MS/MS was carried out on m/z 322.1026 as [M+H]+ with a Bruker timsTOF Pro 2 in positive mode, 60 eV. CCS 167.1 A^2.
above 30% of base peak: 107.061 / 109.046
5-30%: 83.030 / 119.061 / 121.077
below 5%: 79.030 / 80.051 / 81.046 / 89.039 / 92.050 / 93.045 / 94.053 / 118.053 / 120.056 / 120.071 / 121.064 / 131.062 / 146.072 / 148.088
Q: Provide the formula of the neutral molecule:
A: C15H16FN3O2S
Q: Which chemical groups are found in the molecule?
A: sulfonamide, benzene ring, pyrrolidine, pyrimidine, aryl fluoride
Q: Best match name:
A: 2-[1-(4-fluoro-2-methylbenzenesulfonyl)pyrrolidin-3-yl]pyrimidine
Q: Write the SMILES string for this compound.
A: Cc1cc(F)ccc1S(=O)(=O)N1CCC(c2ncccn2)C1
